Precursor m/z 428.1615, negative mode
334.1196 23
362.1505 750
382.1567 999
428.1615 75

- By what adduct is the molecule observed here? [M+HCOO]-
- Molecular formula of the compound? C21H22FN3O3
- Losses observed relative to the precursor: CH2O2 (formic acid from the adduct) to 382.1567
- Elucidated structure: O=C(CN1CCOc2cccc(F)c21)NCc1cccc(C(=O)NC2CC2)c1
- Instrument: Bruker timsTOF Pro 2
- Which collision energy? 20 eV
- Collision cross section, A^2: 197.6
